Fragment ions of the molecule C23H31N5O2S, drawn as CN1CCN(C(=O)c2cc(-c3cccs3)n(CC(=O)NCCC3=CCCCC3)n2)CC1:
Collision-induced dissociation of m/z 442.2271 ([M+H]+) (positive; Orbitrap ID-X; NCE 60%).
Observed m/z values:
ProductMz	RA [%]	Annotation
56.0494	7	C3H6N+
67.0540	40	C5H7+
72.0442	28	C3H6NO+
82.0649	7	C5H8N+
97.0758	31	C5H9N2+
98.0836	34	C5H10N2+
99.0914	25	C5H11N2+
109.1010	10	C8H13+
111.0914	23	C6H11N2+
191.0271	61	C9H7N2OS+
262.0641	100	C12H12N3O2S+
317.1062	76	C15H17N4O2S+
